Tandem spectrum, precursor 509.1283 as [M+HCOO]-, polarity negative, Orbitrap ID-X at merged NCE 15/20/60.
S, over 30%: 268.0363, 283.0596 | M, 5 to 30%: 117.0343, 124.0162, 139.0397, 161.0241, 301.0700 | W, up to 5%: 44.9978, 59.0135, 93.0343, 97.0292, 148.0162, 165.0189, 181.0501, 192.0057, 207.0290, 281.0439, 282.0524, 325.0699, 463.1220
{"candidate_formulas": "C19H27ClF5O3P (-1.2 ppm), C17H31Cl2FN2O5S (-3.0 ppm), C22H24O11 (-3.8 ppm), C16H29Cl2F2N4O3P (-4.6 ppm); 179 CHNOPSFCl formulas within 5 ppm", "formula": "C22H24O11", "class": "Organic oxygen compounds > Organooxygen compounds > Carbohydrates and carbohydrate conjugates", "smiles": "COc1cc(O)c2c(=O)cc(C3(O)C=CC(OC4OC(CO)C(O)C(O)C4O)C=C3)oc2c1"}
